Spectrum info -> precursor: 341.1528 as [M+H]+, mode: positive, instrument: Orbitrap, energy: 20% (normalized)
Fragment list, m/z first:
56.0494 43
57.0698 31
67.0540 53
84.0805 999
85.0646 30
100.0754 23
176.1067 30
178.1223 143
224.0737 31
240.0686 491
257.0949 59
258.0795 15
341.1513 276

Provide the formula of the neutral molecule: C16H24N2O4S. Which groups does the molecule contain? amide, sulfonamide, benzene ring. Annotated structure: CC(C)(C)C(=O)Nc1ccc(S(=O)(=O)NCC2CCCO2)cc1. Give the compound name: 2,2-dimethyl-N-(4-{[(tetrahydro-2-furanylmethyl)amino]sulfonyl}phenyl)propanamide.
